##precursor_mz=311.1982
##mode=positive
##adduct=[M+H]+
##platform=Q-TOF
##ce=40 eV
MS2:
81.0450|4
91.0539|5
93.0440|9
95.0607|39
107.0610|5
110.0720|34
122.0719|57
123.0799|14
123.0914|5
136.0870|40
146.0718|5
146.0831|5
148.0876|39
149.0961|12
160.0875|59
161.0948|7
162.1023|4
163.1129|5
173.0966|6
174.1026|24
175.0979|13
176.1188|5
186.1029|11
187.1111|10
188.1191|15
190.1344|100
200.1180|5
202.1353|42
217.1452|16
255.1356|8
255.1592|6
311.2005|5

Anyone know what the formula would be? C17H22N6. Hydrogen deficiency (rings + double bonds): 10. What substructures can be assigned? pyrrolidine. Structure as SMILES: Cc1nccnc1N1CC(c2nc(C3CC3)n[nH]2)C(C2CC2)C1.
